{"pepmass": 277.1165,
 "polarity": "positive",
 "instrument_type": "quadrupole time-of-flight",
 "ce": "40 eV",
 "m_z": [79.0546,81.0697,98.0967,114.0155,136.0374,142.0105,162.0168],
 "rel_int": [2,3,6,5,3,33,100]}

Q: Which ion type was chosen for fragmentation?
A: [M+H]+
Q: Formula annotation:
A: C12H15F3N2O2
Q: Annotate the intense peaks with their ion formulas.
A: 162.0168 C6H3F3NO+, 114.0155 C5H2F2N+, 98.0967 C6H12N+
Q: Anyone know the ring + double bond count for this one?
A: 5
Q: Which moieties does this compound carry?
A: amide; trifluoromethyl
Q: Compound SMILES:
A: CCC1(CNC(=O)c2ccc(C(F)(F)F)[nH]2)COC1
